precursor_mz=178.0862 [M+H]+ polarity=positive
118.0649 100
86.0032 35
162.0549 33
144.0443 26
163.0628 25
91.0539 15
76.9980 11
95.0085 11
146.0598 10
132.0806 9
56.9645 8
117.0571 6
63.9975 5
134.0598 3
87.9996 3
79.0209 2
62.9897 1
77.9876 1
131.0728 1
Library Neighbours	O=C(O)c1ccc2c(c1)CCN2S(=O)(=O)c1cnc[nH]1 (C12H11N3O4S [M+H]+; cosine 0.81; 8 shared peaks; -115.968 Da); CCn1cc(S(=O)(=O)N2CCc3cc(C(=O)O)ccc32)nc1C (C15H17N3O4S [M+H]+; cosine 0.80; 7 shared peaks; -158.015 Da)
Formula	C10H11NO2
Fragments	163.0628 C9H9NO2+, 162.0549 C9H8NO2+, 144.0443 C9H6NO+, 118.0649 C8H8N+, 91.0539 C7H7+
Smiles	CN1CCc2cc(C(=O)O)ccc21
Instrument	Orbitrap ID-X
Collision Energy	NCE 60
